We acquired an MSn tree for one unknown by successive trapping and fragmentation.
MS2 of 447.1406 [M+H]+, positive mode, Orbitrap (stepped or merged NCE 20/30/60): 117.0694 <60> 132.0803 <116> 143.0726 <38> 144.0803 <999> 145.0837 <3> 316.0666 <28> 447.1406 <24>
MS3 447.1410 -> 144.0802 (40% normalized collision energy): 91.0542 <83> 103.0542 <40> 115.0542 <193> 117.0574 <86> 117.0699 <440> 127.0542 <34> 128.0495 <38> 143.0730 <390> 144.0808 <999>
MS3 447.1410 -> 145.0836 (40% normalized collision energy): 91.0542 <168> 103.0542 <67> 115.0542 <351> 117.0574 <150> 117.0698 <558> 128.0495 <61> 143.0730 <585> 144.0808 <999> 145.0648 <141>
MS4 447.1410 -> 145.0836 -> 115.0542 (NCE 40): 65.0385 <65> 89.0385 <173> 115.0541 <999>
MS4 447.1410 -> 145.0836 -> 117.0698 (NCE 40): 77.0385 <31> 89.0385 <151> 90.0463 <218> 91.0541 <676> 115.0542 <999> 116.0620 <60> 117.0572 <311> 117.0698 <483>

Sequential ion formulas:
C22H27N2O4S2+ -(C12H17NO4S2)-> C10H10N+
Question: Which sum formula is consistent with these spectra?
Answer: C22H26N2O4S2
Question: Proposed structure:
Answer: CCc1ccc(S(=O)(=O)C2CS(=O)(=O)CC2NCCc2c[nH]c3ccccc23)cc1
